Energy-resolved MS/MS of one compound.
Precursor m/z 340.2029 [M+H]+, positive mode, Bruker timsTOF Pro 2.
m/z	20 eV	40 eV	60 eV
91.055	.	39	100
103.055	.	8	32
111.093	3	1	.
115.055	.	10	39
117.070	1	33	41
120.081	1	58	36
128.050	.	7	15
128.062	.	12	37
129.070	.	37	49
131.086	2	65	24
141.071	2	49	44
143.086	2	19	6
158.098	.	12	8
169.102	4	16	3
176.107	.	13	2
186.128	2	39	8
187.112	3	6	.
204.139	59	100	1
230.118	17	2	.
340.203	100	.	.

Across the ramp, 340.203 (C20H26N3O2+) is the base peak at the low end and 91.055 (C7H7+) at the high end.
Major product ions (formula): 230.118 C14H16NO2+, 204.139 C13H18NO+, 186.128 C13H16N+, 176.107 C11H14NO+, 169.102 C13H13+, 158.098 C11H12N+, 143.086 C11H11+, 141.071 C11H9+
Which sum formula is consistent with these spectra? C20H25N3O2
Top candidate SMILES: N#CC1(CNC(=O)N2CC(c3ccccc3)C3COCCC32)CCC1
